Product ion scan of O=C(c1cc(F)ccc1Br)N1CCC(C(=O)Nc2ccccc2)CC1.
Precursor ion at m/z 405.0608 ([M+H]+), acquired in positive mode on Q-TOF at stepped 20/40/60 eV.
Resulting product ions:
+++ >30%: m/z 200.935 [C7H3BrFO+] 284.009 [C12H12BrFNO+]
++ 5-30%: m/z 172.940 [C6H3BrF+] 405.062 [C19H19BrFN2O2+] 312.003 [C13H12BrFNO2+]
+ <5%: m/z 94.021 [C6H3F+] 229.961 [C8H6BrFNO+] 94.066
